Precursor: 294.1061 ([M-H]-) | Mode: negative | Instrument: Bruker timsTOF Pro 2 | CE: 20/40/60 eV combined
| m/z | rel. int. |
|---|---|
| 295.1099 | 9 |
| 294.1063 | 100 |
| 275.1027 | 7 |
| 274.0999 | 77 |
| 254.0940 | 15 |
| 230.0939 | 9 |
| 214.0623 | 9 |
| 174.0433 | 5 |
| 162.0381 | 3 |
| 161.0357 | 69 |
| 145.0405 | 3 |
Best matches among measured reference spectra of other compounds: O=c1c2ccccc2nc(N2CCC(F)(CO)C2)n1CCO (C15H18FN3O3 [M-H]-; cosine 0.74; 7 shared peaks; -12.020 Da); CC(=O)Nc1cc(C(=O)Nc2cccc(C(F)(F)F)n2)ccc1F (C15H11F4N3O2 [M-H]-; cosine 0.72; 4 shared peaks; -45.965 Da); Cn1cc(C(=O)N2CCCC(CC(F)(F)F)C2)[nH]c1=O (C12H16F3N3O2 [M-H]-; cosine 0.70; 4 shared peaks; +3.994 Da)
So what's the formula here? C14H15F2N3O2
Which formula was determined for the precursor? C14H14F2N3O2-
Peak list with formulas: 274.0999 C14H13FN3O2-; 254.0940 C14H12N3O2-; 230.0939 C12H12N3O2-
Neutral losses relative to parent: FH (hydrogen fluoride) to 274.0999
Putative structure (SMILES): C1C(Nc2nc3ccccc3c(=O)n2CCO)CC1(F)F
